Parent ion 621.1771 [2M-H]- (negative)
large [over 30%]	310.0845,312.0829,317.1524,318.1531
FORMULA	C15H18ClNO4
FRAGMENTS	310.0845 C15H17ClNO4-
INSTRUMENT	Bruker timsTOF Pro 2
COLLISION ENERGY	20 eV
CCS	239.3
